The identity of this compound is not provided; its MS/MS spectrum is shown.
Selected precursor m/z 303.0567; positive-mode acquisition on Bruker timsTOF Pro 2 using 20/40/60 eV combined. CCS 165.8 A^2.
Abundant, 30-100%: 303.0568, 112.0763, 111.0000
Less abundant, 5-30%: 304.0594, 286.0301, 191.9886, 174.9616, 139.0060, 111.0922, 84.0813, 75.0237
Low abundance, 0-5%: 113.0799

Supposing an [M+H]+ ion, M works out to 303.0567 - 1.0073 = 302.0494 Da.
Of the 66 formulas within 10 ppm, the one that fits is C12H15ClN2O3S (+0.8 ppm, RDBE 6).
Main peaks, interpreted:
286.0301 C12H13ClNO3S+, loss of ammonia (H3N)
174.9616 C6H4ClO2S+, loss of C6H12N2O
112.0763 C6H10NO+, loss of C6H6ClNO2S
111.0000 C6H4Cl+, loss of C6H12N2O3S
84.0813 C5H10N+, loss of C7H6ClNO3S; tetrahydropyridinium (piperidine type)
Fragment-to-structure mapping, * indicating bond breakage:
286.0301 *C(=O)CCC(NS(=O)(=O)c1ccccc1Cl)C(*)C
174.9616 *S(=O)(=O)c1ccccc1Cl
112.0763 *C1CCC(=O)NC1C
111.0000 *c1ccccc1Cl
This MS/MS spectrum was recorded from CC1NC(=O)CCC1NS(=O)(=O)c1ccccc1Cl, which has the formula C12H15ClN2O3S.
